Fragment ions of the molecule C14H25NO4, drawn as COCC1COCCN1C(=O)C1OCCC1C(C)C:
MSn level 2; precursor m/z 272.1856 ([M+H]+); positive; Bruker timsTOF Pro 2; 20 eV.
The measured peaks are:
# m/z  intensidad  asignación
113.0966  100  C7H13O+
272.1862  20  C14H26NO4+
132.1024  20  C6H14NO2+
83.0861  14  C6H11+
95.0860  7  C7H11+
240.1599  5  C13H22NO3+
100.0763  2  C5H10NO+
CCS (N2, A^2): 158.4
